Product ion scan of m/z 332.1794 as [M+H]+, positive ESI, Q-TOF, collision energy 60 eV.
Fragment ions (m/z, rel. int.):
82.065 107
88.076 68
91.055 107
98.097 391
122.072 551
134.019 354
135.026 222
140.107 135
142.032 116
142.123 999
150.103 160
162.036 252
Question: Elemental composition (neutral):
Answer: C18H25N3OS
Question: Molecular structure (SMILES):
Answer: OCCN1CCC(CNCc2nc(-c3ccccc3)cs2)CC1
